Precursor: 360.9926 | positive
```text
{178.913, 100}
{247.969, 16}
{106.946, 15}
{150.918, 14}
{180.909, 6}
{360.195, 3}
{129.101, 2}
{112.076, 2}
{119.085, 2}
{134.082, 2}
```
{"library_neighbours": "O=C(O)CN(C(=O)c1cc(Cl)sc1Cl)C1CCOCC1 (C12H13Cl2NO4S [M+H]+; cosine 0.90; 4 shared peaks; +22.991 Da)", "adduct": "[M+H]+", "formula": "C12H10Cl2N4O3S", "precursor_ion": "C12H11Cl2N4O3S+", "rdbe": "9", "smiles": "NC(=O)c1noc(C2CCCN2C(=O)c2cc(Cl)sc2Cl)n1", "instrument": "Bruker timsTOF Pro 2", "collision_energy": "20/40/60 eV combined", "ccs": "182.2"}
